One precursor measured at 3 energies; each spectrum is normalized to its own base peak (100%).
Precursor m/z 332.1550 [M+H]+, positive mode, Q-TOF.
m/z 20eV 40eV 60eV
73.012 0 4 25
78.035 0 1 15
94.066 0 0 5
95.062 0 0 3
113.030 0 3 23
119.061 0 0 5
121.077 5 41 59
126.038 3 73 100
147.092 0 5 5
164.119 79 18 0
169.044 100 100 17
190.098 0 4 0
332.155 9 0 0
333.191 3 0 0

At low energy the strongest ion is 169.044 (C7H9N2OS+), but at high energy 126.038 (C6H8NS+) outgrows it.
Dominant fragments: 169.044 C7H9N2OS+; 164.119 C9H14N3+; 126.038 C6H8NS+; 121.077 C7H9N2+; 113.030 C5H7NS+; 78.035 C5H4N+. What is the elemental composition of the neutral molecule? C16H21N5OS. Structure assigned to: N-[2-(5-methyl-1,3-thiazol-2-yl)ethyl]-4-(pyridin-2-yl)piperazine-1-carboxamide. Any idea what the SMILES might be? O=C(NCCc1ncc(C)s1)N1CCN(c2ccccn2)CC1.
